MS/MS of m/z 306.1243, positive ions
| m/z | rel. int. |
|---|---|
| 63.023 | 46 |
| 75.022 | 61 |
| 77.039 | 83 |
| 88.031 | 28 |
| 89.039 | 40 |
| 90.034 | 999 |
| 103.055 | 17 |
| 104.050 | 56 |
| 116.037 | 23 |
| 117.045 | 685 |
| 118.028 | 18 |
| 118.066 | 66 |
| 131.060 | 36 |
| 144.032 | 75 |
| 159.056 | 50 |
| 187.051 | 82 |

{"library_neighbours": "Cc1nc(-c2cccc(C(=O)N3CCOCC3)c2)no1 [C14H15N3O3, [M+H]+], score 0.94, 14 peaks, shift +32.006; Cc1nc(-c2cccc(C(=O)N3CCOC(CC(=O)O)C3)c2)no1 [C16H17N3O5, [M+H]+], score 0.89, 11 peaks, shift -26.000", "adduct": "[M+H-H2O]+", "formula": "C18H17N3O3", "fragments": "187.051 C10H7N2O2+; 144.032 C8H4N2O+; 117.045 C7H5N2+; 90.034 C6H4N+; 77.039 C6H5+", "diagnostic_ions": "77.039 = phenyl", "smiles": "c1cccc(CO)c1CNC(=O)c1cccc(-c2noc(C)n2)c1", "instrument": "Bruker timsTOF Pro 2", "collision_energy": "60 eV", "ccs": "174.7"}
